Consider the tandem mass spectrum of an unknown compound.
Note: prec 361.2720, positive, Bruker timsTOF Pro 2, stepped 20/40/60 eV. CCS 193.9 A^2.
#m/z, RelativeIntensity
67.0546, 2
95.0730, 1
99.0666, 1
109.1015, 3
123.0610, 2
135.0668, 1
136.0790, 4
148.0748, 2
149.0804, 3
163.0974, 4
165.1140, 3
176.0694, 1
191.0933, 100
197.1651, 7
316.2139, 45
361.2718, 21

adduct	[M+H]+
formula	C19H32N6O
smiles	CC1=C(C(=O)NCC2(N(C)C)CCCCCC2)C(C)n2ncnc2N1C
